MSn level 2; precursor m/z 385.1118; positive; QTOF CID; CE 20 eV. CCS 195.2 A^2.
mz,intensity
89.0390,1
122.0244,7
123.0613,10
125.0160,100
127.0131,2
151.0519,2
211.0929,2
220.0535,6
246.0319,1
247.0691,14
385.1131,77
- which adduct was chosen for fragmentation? [M+H]+
- Mass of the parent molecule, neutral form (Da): 384.1041
- What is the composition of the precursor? C21H19ClFN2O2+
- Note: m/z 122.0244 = C6H4NO2+
- Seeing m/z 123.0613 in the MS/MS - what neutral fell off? C13H11ClN2O2
- So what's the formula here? C21H18ClFN2O2
- RDB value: 13
- Structural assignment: Cc1cc(CNC(=O)c2ccc(=O)n(Cc3ccccc3Cl)c2)ccc1F
